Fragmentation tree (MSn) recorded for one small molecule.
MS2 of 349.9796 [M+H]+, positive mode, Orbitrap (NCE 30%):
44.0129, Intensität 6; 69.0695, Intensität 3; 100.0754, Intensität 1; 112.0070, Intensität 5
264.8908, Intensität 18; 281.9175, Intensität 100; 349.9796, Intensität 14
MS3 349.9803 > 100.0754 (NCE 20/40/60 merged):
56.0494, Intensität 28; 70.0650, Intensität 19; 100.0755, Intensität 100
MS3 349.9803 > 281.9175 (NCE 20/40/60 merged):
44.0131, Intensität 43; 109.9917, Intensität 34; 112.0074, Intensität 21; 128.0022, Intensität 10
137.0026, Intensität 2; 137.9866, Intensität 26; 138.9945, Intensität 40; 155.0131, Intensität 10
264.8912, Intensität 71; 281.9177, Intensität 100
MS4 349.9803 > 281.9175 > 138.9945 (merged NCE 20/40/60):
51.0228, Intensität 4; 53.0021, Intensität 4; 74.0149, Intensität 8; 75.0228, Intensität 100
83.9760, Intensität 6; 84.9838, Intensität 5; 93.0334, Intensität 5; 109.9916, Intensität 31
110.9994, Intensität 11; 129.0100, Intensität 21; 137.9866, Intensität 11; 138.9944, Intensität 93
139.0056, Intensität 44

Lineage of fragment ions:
C12H14ClINO+ -(C7H4ClI)-> C5H10NO+
C12H14ClINO+ -(C5H8)-> C7H6ClINO+ -(H2IN)-> C7H4ClO+
1. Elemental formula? C12H13ClINO
2. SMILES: C1CCCC1NC(=O)c1cc(I)ccc1Cl
